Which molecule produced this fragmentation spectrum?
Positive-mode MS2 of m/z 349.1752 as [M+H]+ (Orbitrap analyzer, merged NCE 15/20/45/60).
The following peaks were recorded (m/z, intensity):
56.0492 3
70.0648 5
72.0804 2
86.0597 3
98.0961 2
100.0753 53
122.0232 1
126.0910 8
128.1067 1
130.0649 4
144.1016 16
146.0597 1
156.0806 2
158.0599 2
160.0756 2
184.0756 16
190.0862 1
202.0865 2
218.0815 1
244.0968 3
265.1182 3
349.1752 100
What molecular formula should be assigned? C18H24N2O5. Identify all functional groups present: ester; alcohol; methoxy; tertiary amine; benzene ring; indole; morpholine. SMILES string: COC(=O)Cc1c[nH]c2ccc(OCC(O)CN3CCOCC3)cc12.
